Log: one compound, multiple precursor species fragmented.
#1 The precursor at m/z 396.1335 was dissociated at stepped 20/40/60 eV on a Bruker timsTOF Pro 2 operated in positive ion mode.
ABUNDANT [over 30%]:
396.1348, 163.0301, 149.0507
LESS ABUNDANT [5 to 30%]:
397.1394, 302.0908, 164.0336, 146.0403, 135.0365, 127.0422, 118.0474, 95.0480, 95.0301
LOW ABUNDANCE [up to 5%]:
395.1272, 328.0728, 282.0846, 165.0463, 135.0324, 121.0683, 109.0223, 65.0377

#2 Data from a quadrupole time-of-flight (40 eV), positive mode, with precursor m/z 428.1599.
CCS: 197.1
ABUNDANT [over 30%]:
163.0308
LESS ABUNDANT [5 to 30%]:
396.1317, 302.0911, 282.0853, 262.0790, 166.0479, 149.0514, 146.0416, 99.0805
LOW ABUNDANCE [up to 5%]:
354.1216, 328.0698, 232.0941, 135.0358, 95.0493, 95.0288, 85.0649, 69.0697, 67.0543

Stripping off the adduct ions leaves 427.1524 from 396.1335 as [M+H-CH3OH]+; 427.1526 from 428.1599 as [M+H]+.
Q: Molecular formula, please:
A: C20H21F4N3O3
Q: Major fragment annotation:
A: from the [M+H-CH3OH]+ precursor, 302.0908 C13H12F4N3O+; 163.0301 C8H4FN2O+; 149.0507 C8H6FN2+; 118.0474 C5H6F2N+; 95.0480 C6H7O+
Q: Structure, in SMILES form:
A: COCC1(CC(=O)N2CCC(c3nc(-c4ccc(F)cc4)no3)(C(F)(F)F)C2)CC1
